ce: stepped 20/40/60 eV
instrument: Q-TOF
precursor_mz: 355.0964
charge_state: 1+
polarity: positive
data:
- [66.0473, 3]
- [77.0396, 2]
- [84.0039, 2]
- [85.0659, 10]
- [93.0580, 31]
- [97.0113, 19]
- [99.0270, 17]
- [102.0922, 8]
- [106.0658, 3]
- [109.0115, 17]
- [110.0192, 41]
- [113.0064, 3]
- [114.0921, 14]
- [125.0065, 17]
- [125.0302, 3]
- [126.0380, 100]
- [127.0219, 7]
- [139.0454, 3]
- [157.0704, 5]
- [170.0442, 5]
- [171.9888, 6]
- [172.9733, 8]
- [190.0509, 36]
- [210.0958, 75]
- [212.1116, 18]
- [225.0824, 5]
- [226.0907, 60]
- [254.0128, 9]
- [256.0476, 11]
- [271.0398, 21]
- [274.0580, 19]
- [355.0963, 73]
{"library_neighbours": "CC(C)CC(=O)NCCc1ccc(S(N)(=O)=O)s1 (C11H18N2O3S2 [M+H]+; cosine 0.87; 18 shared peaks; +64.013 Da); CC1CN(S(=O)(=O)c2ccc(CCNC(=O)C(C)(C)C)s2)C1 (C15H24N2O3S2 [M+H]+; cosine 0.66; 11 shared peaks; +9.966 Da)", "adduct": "[M+H]+", "formula": "C13H20F2N2O3S2", "fragments": "274.0580 C11H16NO3S2+; 271.0398 C8H13F2N2O2S2+; 254.0128 C8H10F2NO2S2+; 114.0921 C6H12NO+; 85.0659 C5H9O+", "name": "N-(2-{5-[(2,2-difluoroethyl)sulfamoyl]thiophen-2-yl}ethyl)-2,2-dimethylpropanamide", "smiles": "CC(C)(C)C(=O)NCCc1ccc(S(=O)(=O)NCC(F)F)s1"}
